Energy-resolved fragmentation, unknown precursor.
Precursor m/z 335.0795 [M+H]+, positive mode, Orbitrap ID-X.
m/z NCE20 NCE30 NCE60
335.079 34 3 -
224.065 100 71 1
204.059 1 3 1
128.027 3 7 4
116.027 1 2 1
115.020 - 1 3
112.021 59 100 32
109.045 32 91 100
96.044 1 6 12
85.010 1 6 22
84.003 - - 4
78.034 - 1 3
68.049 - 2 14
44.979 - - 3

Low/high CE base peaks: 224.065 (C10H11FN3S+) / 109.045 (C7H6F+).
1. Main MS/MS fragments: 224.065 C10H11FN3S+; 112.021 C5H6NS+; 109.045 C7H6F+; 85.010 C4H5S+
2. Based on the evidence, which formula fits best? C15H15FN4S2
3. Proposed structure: Cc1nnc(SCc2ccccc2F)n1NCc1cccs1
